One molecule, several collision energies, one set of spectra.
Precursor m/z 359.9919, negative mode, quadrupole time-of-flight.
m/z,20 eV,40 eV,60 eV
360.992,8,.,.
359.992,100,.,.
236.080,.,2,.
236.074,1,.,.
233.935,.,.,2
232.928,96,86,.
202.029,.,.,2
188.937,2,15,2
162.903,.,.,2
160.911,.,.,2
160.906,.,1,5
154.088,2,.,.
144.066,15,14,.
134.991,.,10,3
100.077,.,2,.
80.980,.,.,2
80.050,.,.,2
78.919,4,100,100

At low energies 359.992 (C13H15BrNO4S-) dominates the spectrum; 78.919 (Br-) does so at high energies.
Adduct: [M-H]-
Formula: C13H16BrNO4S
Smiles: O=C(O)CC1CN(C(=O)CCc2cc(Br)cs2)CCO1
